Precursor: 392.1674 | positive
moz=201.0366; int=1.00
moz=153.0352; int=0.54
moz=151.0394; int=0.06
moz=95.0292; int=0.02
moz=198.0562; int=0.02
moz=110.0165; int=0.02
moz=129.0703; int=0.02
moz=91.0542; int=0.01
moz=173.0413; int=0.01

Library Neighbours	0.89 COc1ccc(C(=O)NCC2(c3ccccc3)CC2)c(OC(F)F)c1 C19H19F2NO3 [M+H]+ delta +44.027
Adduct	[M+H]+
Formula	C21H23F2NO4
Fragments	201.0366 C9H7F2O3+; 151.0394 C8H7O3+
Smiles	COc1ccc(C(=O)NCC2(c3ccccc3)CCOCC2)c(OC(F)F)c1
Name	2-(difluoromethoxy)-4-methoxy-N-[(4-phenyloxan-4-yl)methyl]benzamide
Instrument	Bruker timsTOF Pro 2
Collision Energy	40 eV
Ccs	188.2
